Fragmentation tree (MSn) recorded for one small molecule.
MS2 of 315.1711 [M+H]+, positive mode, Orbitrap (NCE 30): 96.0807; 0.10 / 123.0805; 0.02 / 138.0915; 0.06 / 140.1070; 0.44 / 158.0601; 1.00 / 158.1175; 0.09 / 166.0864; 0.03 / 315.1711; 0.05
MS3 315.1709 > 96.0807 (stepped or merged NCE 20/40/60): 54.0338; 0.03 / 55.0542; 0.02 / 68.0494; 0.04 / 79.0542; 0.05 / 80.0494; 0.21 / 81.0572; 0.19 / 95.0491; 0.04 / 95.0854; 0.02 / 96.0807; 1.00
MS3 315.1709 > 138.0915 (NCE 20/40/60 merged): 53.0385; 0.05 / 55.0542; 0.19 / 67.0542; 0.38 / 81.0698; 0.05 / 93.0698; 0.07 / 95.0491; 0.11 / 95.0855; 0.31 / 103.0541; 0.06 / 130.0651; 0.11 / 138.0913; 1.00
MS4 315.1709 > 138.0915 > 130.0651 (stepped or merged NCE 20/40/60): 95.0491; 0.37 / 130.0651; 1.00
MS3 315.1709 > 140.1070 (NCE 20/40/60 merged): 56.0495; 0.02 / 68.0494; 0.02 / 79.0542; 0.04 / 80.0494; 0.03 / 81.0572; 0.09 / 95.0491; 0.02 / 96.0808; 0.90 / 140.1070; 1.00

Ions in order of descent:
C18H23N2O3+ -(C12H13NO3)-> C6H10N+
C18H23N2O3+ -(C10H11NO2)-> C8H12NO+
C18H23N2O3+ -(C10H9NO2)-> C8H14NO+
Question: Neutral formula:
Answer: C18H22N2O3
Question: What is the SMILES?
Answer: Cc1[nH]c2ccccc2c1C(=O)N1CCCC(CCC(=O)O)C1
